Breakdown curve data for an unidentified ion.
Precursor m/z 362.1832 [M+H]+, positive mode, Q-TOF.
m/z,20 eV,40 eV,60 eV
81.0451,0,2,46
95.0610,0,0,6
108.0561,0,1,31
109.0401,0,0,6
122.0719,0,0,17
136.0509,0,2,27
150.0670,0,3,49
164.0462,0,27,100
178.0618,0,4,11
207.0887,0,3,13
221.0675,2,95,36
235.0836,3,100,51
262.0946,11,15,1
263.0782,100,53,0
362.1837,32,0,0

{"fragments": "263.0782 C11H11N4O4+, 262.0946 C11H12N5O3+, 235.0836 C10H11N4O3+, 221.0675 C9H9N4O3+, 207.0887 C9H11N4O2+", "formula": "C17H23N5O4", "smiles": "Cn1c(=O)c2nc(CCC(=O)NC3CCCCC3)c(=O)[nH]c2n(C)c1=O"}
